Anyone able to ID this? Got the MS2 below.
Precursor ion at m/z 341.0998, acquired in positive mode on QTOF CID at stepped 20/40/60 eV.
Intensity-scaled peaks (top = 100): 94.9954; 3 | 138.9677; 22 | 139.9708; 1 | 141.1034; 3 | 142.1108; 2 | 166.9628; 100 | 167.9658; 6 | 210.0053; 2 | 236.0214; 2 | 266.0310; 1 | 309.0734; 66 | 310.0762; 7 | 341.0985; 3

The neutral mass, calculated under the [M+H]+ assumption, is 341.0998 - 1.0073 = 340.0925 Da.
Accurate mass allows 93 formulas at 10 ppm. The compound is C15H20N2O3S2 (+2.9 ppm, 7 rings plus double bonds).
Fragment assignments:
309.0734 C14H17N2O2S2+, loss of methanol (CH4O)
166.9628 C7H3OS2+, loss of C8H18N2O2
138.9677 C6H3S2+, loss of C9H18N2O3
These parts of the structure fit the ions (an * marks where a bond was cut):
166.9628 *C(=O)c1cc2sccc2s1
138.9677 *c1cc2sccc2s1
Hit: 1-(2,2-dimethoxyethyl)-4-{thieno[3,2-b]thiophene-2-carbonyl}piperazine, C15H20N2O3S2, COC(CN1CCN(C(=O)c2cc3sccc3s2)CC1)OC
